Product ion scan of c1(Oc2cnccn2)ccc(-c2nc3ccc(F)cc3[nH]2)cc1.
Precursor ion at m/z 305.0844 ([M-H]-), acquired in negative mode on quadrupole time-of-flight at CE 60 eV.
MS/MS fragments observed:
DOMINANT, > 30 %: 236.063 / 198.060 [C12H7FN2-]. INTERMEDIATE, 5–30 %: 249.071 / 226.055 [C13H7FN2O-] / 225.048 [C13H6FN2O-] / 216.057 / 197.051 [C12H6FN2-] / 159.036. MINOR, ≤ 5 %: 210.060 [C13H7FN2-] / 209.052 [C13H6FN2-] / 172.044 / 95.024 [C4H3N2O-].
